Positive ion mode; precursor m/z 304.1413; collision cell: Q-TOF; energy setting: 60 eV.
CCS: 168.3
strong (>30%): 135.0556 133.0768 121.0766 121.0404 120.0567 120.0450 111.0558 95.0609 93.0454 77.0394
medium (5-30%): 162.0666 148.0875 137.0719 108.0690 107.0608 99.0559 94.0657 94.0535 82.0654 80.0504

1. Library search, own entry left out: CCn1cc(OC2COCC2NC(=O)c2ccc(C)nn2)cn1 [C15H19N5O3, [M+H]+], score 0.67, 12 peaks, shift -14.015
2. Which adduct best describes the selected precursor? [M+H]+
3. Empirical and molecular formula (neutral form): C14H17N5O3
4. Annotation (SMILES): Cc1ccc(C(=O)NC2COCC2Oc2cnn(C)c2)nn1
5. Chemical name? 6-methyl-N-[(3S,4S)-4-[(1-methyl-1H-pyrazol-4-yl)oxy]oxolan-3-yl]pyridazine-3-carboxamide
